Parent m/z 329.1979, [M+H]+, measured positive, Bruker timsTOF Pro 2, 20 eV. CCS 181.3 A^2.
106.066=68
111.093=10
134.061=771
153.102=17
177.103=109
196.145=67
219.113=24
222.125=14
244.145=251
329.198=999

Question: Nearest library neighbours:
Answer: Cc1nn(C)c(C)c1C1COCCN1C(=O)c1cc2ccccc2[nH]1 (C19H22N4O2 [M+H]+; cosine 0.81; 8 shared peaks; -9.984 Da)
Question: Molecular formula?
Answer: C18H24N4O2
Question: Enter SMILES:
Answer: Cc1nn(C)c(C)c1C1COCCN1C(=O)c1cc[nH]c1C1CC1
